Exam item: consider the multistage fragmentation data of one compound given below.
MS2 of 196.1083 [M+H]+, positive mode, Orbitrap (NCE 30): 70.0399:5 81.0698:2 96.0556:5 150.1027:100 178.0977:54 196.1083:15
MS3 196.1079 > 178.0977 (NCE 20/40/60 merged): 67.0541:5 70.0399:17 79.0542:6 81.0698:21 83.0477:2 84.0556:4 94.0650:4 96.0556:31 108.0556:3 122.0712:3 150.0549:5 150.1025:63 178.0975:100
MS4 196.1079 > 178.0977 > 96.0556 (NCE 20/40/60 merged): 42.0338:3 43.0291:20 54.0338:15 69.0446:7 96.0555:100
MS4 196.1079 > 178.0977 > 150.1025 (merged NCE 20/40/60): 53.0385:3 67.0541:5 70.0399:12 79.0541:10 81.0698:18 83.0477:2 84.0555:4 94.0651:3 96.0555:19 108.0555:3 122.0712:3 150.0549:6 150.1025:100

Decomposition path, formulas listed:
C9H14N3O2+ -(H2O)-> C9H12N3O+ -(C5H6O)-> C4H6N3+
C9H14N3O2+ -(H2O)-> C9H12N3O+ -(CO)-> C8H12N3+
Empirical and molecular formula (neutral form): C9H13N3O2. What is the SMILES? O=C(O)C1CCC(c2ncn[nH]2)CC1.
